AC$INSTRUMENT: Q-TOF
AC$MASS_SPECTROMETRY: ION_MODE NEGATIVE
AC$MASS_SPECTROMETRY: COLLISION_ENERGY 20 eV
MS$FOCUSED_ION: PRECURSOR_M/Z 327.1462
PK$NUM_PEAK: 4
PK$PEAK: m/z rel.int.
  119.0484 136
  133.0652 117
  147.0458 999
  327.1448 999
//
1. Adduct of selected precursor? [M-H]-
2. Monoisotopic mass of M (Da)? 328.1535
3. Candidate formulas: C17H20N4O3 (-0.2 ppm), C11H21N8O2P (+2.9 ppm), C11H22F2N4O5 (-7.2 ppm), C14H30Cl2N2S (+8.5 ppm), C13H24N6S2 (+9.4 ppm); 44 CHNOPSFCl formulas within 10 ppm
4. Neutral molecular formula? C17H20N4O3
5. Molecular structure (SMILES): CN(C)C(=O)Cn1cc(NC(=O)C2COc3ccccc3C2)cn1
